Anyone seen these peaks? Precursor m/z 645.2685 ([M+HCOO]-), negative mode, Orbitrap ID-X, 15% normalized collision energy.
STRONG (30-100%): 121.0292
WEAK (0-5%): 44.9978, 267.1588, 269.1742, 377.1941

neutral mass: 600.2723
formula: C36H40O8
fragments: 121.0292 C7H5O2-, 44.9978 CHO2-
groups: ester; ketone; benzene ring
smiles: CC(=O)OC12CC(C)C(OC(=O)c3ccccc3)C1C=C(C)C(OC(=O)c1ccccc1)CC(=O)C(C)(C)C=CC(C)C2=O
